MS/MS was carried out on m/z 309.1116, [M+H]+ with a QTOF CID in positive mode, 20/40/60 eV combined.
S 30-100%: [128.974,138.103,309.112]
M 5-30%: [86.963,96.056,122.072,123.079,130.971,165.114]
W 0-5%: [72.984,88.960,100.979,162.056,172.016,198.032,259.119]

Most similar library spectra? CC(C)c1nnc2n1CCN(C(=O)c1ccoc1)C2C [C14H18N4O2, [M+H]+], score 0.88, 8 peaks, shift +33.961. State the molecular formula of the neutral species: C14H17ClN4O2. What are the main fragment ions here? 138.103 C7H12N3+, 128.974 C5H2ClO2+, 122.072 C6H8N3+. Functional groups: amide; furan; aryl chloride. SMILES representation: CC(C)c1nnc2n1CCN(C(=O)c1ccoc1Cl)C2C.
